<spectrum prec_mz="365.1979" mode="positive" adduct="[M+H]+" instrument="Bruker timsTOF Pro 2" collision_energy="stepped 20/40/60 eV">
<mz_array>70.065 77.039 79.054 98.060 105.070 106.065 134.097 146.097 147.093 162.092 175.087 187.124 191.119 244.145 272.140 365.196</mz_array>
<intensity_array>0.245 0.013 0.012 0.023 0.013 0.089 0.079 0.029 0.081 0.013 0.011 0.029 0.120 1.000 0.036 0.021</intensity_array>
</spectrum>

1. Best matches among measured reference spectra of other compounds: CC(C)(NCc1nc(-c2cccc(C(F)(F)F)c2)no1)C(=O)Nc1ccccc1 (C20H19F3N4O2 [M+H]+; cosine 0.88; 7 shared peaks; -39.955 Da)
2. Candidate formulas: C21H24N4O2 (+1.9 ppm), C19H34Cl2O2 (-8.1 ppm), C19H23F3N4 (+8.6 ppm); 50 CHNOPSFCl formulas within 10 ppm
3. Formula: C21H24N4O2
4. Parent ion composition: C21H25N4O2+
5. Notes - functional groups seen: amide, secondary amine, benzene ring
6. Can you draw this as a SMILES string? CCc1ccc(-c2noc(CNC(C)(C)C(=O)Nc3ccccc3)n2)cc1
